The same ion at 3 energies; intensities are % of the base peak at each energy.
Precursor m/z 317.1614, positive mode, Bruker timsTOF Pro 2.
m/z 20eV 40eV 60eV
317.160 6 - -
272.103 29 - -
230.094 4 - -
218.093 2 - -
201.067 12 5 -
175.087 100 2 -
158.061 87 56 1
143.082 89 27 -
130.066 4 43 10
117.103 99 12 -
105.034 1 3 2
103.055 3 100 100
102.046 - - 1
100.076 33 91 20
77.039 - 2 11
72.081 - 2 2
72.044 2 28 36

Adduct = [M+H]+
Fragments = 272.103 C14H14N3O3+, 201.067 C11H9N2O2+, 175.087 C10H11N2O+, 158.061 C10H8NO+, 143.082 C6H11N2O2+, 130.066 C9H8N+, 117.103 C5H13N2O+, 100.076 C5H10NO+
Formula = C16H20N4O3
Smiles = CN(C)C(=O)CCNC(=O)NCc1coc(-c2ccccc2)n1
